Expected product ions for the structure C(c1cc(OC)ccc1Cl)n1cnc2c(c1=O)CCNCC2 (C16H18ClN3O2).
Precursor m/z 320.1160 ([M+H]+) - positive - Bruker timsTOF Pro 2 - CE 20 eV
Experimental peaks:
[
137.0712 ... 29% C7H9N2O+
155.0262 ... 56% C8H8ClO+
291.0897 ... 56% C15H16ClN2O2+
320.1163 ... 100% C16H19ClN3O2+
]
